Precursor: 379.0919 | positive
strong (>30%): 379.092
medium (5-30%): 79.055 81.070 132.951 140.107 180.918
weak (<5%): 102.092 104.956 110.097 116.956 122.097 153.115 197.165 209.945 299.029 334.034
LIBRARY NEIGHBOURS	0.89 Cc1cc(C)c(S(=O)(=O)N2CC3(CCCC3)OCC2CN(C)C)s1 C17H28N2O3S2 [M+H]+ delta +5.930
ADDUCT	[M+H]+
CANDIDATE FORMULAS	C15H23ClN2O3S2 (+2.0 ppm), C21H10N6O2 (-5.0 ppm), C9H17ClF2N6O6 (-5.3 ppm), C22H16FO3P (+6.7 ppm); 171 CHNOPSFCl formulas within 10 ppm
FORMULA	C15H23ClN2O3S2
FRAGMENTS	299.029 C9H16ClN2O3S2+, 209.945 C5H5ClNO2S2+, 180.918 C4H2ClO2S2+, 140.107 C8H14NO+, 102.092 C5H12NO+, 81.070 C6H9+, 79.055 C6H7+
GROUPS	tertiary amine, sulfonamide, morpholine, thiophene, aryl chloride
SMILES	CN(C)CC1COC2(CCCC2)CN1S(=O)(=O)c1sccc1Cl
INSTRUMENT	Bruker timsTOF Pro 2
COLLISION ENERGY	20/40/60 eV combined
CCS	177.9
